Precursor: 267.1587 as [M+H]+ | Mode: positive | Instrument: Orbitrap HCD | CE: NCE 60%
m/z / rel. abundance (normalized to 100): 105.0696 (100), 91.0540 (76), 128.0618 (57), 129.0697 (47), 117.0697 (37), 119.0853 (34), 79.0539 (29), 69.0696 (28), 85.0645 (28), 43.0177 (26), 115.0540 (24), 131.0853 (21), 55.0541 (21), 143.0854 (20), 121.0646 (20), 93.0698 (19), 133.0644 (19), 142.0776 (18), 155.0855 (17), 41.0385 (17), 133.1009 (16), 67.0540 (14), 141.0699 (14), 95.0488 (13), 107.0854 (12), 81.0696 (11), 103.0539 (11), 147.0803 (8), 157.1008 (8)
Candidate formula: C15H22O4. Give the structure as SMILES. C=C1C(=O)OC2CC(C)=C(C(C)CCCO)C(O)C12. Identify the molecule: britannilactone.
